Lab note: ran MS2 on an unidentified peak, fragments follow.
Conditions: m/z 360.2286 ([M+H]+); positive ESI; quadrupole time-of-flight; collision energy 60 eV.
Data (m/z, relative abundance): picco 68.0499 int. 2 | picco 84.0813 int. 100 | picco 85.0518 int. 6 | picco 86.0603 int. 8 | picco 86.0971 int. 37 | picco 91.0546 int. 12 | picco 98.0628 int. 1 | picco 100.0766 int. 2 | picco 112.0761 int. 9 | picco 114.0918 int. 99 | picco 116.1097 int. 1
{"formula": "C20H29N3O3", "name": "N-benzyl-1-(4-ethylmorpholine-2-carbonyl)piperidine-4-carboxamide", "smiles": "CCN1CCOC(C(=O)N2CCC(C(=O)NCc3ccccc3)CC2)C1"}
